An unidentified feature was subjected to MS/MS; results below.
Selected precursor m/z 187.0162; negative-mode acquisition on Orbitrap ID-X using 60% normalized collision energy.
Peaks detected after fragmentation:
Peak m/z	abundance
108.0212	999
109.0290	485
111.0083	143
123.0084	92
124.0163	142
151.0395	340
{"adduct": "[M+Cl]-", "formula": "C8H8O3", "groups": "ketone, phenol, benzene ring", "smiles": "CC(=O)c1ccc(O)c(O)c1", "name": "3',4'-Dihydroxyacetophenone"}
